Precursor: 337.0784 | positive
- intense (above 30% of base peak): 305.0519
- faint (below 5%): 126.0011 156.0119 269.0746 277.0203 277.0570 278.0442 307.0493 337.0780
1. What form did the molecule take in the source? [M+H]+
2. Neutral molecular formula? C16H17ClN2O2S
3. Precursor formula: C16H18ClN2O2S+
4. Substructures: amide; methoxy; benzene ring; thiazole; aryl chloride
5. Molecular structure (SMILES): COCc1ncsc1C(=O)N1CCCc2cc(Cl)cc(C)c21
6. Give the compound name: 6-chloro-1-[4-(methoxymethyl)-1,3-thiazole-5-carbonyl]-8-methyl-1,2,3,4-tetrahydroquinoline
7. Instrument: Bruker timsTOF Pro 2
8. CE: 20 eV
